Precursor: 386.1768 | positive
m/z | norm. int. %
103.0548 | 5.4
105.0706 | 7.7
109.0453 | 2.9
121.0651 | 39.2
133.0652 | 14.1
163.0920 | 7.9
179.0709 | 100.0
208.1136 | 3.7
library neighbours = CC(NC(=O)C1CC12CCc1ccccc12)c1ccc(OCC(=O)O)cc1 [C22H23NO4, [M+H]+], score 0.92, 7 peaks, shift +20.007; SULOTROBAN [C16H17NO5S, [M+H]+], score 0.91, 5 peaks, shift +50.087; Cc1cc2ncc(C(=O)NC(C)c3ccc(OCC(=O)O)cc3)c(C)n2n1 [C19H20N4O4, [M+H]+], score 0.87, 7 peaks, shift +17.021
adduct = [M+H]+
formula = C22H24FNO4
fragments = 208.1136 C12H15FNO+; 163.0920 C11H12F+; 133.0652 C9H9O+; 121.0651 C8H9O+; 103.0548 C8H7+
diagnostic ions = 109.0453 = fluorobenzyl
smiles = CC(NC(=O)C1(c2ccc(F)cc2)CCCC1)c1ccc(OCC(=O)O)cc1
name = 2-[4-(1-{[1-(4-fluorophenyl)cyclopentyl]formamido}ethyl)phenoxy]acetic acid
instrument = Bruker timsTOF Pro 2
collision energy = 40 eV
ccs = 194.0
